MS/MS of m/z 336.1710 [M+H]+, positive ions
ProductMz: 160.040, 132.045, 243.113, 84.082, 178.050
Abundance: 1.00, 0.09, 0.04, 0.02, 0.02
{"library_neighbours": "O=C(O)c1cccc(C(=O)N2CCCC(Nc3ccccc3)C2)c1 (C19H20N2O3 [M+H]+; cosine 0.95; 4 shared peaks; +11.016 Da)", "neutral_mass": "335.1634", "candidate_formulas": "C11H23FN7O2P (+0.7 ppm), C20H21N3O2 (+1.0 ppm), C15H22ClN7 (+3.6 ppm), C15H21F4N3O (+4.9 ppm); 37 CHNOPSFCl formulas within 10 ppm", "formula": "C20H21N3O2", "fragments": "243.113 C14H15N2O2+, 160.040 C9H6NO2+, 132.045 C8H6NO+", "smiles": "Cc1nc2c(C(=O)N3CCCC(Nc4ccccc4)C3)cccc2o1", "instrument": "Bruker timsTOF Pro 2", "collision_energy": "40 eV", "ccs": "175.6"}
